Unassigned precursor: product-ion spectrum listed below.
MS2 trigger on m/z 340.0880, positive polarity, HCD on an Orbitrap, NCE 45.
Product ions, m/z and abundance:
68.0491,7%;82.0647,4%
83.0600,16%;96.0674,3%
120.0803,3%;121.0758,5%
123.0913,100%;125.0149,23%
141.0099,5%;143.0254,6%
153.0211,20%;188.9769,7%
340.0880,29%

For [M+H]+ the neutral molecule weighs 340.0880 - 1.0073 = 339.0807.
Mass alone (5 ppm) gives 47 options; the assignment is C15H18ClN3O2S, error -0.3 ppm, RDBE 8.
Product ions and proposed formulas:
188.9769 C7H6ClO2S+, loss of C8H13N3
125.0149 C7H6Cl+, loss of C8H13N3O2S; chlorobenzyl
123.0913 C7H11N2+, loss of C8H8ClNO2S
121.0758 C7H9N2+, loss of C8H10ClNO2S
120.0803 C8H10N+, loss of C7H9ClN2O2S
83.0600 C4H7N2+, loss of C11H12ClNO2S
68.0491 C4H6N+, loss of C11H13ClN2O2S
Fragment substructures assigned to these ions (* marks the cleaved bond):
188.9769 *S(=O)(=O)c1cccc(Cl)c1C
125.0149 *c1cccc(Cl)c1C
83.0600 *n1ccnc1C
68.0491 *CC1CN(*)C1
Everything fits Cc1c(Cl)cccc1S(=O)(=O)N1CC(Cn2ccnc2C)C1, a C15H18ClN3O2S molecule.
